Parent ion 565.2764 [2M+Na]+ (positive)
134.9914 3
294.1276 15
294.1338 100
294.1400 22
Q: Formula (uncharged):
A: C14H17N5O
Q: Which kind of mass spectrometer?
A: Bruker timsTOF Pro 2
Q: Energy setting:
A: 40 eV
Q: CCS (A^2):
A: 230.3
